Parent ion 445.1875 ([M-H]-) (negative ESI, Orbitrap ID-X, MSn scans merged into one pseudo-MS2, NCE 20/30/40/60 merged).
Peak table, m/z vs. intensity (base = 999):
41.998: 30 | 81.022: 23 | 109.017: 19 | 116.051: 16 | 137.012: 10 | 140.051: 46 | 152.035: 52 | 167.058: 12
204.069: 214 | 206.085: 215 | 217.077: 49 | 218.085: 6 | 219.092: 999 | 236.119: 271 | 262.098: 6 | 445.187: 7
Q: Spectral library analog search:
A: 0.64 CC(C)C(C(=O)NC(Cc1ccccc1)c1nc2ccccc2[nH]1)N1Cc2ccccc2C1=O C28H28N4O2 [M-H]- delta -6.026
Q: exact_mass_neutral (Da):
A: 446.1954
Q: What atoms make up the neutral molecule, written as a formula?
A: C25H26N4O4
Q: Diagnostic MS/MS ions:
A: 41.998 = cyanate
Q: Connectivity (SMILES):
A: COc1cc(NC(=O)NCC(c2cccnc2)c2c[nH]c3ccccc23)cc(OC)c1OC
Q: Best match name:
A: 1-[2-(1H-INDOL-3-YL)-2-(PYRIDIN-3-YL)ETHYL]-3-(3,4,5-TRIMETHOXYPHENYL)UREA
